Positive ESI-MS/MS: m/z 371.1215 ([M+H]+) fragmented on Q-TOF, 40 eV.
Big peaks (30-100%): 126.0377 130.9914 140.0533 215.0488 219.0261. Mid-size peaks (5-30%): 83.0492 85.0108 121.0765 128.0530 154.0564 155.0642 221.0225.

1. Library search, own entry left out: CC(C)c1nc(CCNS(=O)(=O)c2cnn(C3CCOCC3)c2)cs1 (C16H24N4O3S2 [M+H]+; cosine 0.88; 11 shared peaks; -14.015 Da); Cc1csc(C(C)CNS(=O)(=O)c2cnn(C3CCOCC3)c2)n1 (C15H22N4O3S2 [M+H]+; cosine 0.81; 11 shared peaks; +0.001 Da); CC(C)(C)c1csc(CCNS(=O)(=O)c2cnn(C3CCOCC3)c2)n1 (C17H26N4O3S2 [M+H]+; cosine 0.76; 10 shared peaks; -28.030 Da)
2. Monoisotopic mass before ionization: 370.1133
3. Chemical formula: C15H22N4O3S2
4. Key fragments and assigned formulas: 215.0488 C8H11N2O3S+, 140.0533 C7H10NS+, 130.9914 C3H3N2O2S+, 128.0530 C6H10NS+, 126.0377 C6H8NS+
5. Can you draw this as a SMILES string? CCc1nc(CCNS(=O)(=O)c2cnn(C3CCOCC3)c2)cs1
6. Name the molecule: N-[2-(2-ethyl-1,3-thiazol-4-yl)ethyl]-1-(oxan-4-yl)-1H-pyrazole-4-sulfonamide
